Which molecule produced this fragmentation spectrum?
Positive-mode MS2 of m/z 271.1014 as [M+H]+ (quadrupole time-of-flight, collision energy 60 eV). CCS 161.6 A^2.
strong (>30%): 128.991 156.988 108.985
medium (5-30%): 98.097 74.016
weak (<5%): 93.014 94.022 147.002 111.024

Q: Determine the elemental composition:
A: C13H16ClFN2O
Q: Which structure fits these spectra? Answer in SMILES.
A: O=C(NCCC1CCNC1)c1ccc(Cl)cc1F
Q: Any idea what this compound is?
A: 4-chloro-2-fluoro-N-[2-(pyrrolidin-3-yl)ethyl]benzamide
